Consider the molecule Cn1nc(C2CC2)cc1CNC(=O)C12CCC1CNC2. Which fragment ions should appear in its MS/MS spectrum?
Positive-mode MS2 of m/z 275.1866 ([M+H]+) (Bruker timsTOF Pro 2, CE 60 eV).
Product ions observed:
# m/z  I(rel)  label
135.0925  100  C8H11N2+
94.0661  94  C6H8N+
119.0608  35  C7H7N2+
96.0814  33  C6H10N+
77.0389  30  C6H5+
93.0580  30  C6H7N+
91.0550  28  C7H7+
80.0507  24  C5H6N+
95.0610  23  C5H7N2+
108.0811  18  C7H10N+
133.0768  16  C8H9N2+
123.0913  16  C7H11N2+
Ion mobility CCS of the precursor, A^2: 169.8
